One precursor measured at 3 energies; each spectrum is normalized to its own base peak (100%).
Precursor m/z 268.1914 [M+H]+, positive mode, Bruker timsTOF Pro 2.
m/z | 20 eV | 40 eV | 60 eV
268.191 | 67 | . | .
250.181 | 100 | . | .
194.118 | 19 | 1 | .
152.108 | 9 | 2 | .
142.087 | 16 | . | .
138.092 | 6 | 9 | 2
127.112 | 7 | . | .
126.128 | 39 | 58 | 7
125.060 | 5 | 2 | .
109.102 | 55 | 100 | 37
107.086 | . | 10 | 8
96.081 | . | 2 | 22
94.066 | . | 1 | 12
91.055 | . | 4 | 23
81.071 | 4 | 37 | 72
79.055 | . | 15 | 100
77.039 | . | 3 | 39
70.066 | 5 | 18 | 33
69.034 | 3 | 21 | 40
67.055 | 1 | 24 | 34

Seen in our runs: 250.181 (C15H24NO2+) tops the low-energy scan, 79.055 (C6H7+) tops the high-energy scan.
Give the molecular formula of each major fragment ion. 250.181 C15H24NO2+, 194.118 C11H16NO2+, 142.087 C7H12NO2+, 126.128 C8H16N+, 109.102 C8H13+, 107.086 C8H11+, 96.081 C6H10N+, 94.066 C6H8N+
Neutral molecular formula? C15H25NO3
Resolved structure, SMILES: C1CC(C(=O)NC2CC(C)(C)OC2(C)C)C(C=C)O1
